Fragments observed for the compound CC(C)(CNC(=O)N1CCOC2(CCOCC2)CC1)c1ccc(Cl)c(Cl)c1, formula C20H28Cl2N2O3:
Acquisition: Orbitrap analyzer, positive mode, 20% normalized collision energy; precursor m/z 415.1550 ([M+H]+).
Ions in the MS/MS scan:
MAJOR, over 30%: [74.060 [C3H8NO+] / 172.133 [C9H18NO2+]]
MODERATE, 5 to 30%: [305.082 [C13H19Cl2N2O2+] / 62.060 / 415.155 [C20H29Cl2N2O3+]]
MINOR, up to 5%: [317.082 [C14H19Cl2N2O2+] / 56.049 [C3H6N+]]
